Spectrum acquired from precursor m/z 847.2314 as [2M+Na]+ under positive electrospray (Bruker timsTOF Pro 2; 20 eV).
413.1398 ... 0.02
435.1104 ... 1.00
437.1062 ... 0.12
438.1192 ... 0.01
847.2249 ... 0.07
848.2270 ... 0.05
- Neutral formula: C20H20N4O4S
- What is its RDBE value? 13
